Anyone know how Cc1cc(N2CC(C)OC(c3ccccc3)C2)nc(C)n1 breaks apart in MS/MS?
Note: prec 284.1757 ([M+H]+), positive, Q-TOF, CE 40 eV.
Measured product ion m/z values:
  284.1767  100% C17H22N3O+
  226.1333  10% C14H16N3+
  214.1103  12%
  199.1230  10%
  185.1081  6%
  164.1188  56% C9H14N3+
  158.0968  6% C11H12N+
  144.0811  6% C10H10N+
  137.1079  34%
  136.0876  28% C7H10N3+
  123.0922  17%
  109.0763  21% C6H9N2+
  108.0685  11% C6H8N2+
  106.0657  14% C7H8N+
  83.0609  12%
  82.0654  7% C5H8N+
